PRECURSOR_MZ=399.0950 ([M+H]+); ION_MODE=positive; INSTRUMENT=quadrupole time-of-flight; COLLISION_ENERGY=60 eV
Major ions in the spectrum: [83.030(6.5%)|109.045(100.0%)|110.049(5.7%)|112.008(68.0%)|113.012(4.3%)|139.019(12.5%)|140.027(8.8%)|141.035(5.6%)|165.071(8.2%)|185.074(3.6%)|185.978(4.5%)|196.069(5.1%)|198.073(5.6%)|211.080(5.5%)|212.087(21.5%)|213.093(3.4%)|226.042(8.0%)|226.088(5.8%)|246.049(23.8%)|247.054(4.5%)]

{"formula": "C18H20ClFN2O3S", "rdbe": "9", "smiles": "O=S(=O)(Cc1cccc(F)c1)Nc1ccc(Cl)c(CN2CCOCC2)c1"}
